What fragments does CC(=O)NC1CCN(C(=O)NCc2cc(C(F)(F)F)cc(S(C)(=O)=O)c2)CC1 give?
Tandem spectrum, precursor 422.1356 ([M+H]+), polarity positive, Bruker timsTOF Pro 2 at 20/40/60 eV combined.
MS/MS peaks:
over 30%:
169.098	127.087	422.136
5 to 30%:
99.056	84.081	126.092
up to 5%:
380.125	143.119
CCS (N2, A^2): 218.6
